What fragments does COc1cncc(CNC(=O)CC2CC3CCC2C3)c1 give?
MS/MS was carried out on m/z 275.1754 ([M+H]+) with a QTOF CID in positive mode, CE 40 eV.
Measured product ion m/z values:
95.086, 0.12
109.102, 0.08
122.061, 0.54
124.064, 0.40
137.072, 0.09
139.088, 1.00
163.088, 0.05
275.176, 0.57
CCS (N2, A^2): 173.2
